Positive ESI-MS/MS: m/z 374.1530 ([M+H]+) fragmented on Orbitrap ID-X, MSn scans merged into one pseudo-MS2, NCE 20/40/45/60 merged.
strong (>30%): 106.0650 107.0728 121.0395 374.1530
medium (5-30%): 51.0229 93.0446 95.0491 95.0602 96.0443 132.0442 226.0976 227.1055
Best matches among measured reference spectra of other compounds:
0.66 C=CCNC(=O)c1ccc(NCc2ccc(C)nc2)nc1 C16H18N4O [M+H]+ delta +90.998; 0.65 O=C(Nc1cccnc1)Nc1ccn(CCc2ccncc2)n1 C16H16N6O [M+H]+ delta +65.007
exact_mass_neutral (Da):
373.1460
Molecular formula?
C19H23N3O3S
Annotated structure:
O=C(Nc1cccnc1)Nc1cccc(CS(=O)(=O)C2CCCCC2)c1
